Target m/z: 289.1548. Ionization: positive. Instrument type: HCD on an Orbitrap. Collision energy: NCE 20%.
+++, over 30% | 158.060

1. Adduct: [M+H]+
2. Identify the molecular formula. C16H20N2O3
3. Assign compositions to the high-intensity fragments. 158.060 C10H8NO+
4. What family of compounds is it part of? Organic acids and derivatives > Carboxylic acids and derivatives
5. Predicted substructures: carboxylic acid; amide; benzene ring; indole
6. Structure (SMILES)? CC(C)CC(NC(=O)c1ccc2ccn(C)c2c1)C(=O)O
